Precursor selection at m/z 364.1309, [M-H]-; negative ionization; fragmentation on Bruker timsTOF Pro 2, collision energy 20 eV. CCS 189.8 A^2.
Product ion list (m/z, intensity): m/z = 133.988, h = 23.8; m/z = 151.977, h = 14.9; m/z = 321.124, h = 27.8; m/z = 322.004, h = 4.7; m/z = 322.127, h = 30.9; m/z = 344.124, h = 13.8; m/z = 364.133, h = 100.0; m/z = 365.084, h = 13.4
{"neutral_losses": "FH (hydrogen fluoride) to 344.124; CHNO (isocyanic acid) to 321.124", "formula": "C15H22F3N3O2S", "rdbe": "5", "groups": "urea; thiazole; trifluoromethyl", "name": "1-{[2-(propan-2-yl)oxan-3-yl]methyl}-3-{[4-(trifluoromethyl)-1,3-thiazol-2-yl]methyl}urea", "smiles": "FC(F)(F)c1csc(CNC(=O)NCC2CCCOC2C(C)C)n1"}
